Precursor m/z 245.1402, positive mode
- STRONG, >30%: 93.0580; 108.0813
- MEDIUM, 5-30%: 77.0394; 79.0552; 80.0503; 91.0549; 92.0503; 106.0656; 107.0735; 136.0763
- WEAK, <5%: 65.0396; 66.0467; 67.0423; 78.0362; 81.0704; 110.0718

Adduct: [M+H]+
Computed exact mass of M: 244.1324
Give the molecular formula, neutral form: C13H16N4O
Structure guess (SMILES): Cc1ccnc(NCc2c(C)cc(C)[nH]c2=O)n1
MS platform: Bruker timsTOF Pro 2
CE: 60 eV
CCS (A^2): 153.9
